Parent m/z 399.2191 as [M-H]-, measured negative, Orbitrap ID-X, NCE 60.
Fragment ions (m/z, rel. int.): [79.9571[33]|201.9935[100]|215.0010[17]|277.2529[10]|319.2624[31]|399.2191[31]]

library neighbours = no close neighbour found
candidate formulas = C17H32N6O3S (+1.8 ppm), C14H31ClF2N8O (-3.4 ppm), C21H36O5S (-4.9 ppm); 37 CHNOPSFCl formulas within 5 ppm
formula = C21H36O5S
neutral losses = O3S (sulfur trioxide) to 319.2624
diagnostic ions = 79.9571 = SO3 radical anion
class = Organic sulfuric acids and derivatives / Arylsulfates
smiles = CC(C)CCCCCCCCCCCCc1cc(O)cc(OS(=O)(=O)O)c1
name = Panosialin wA
main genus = Streptomyces
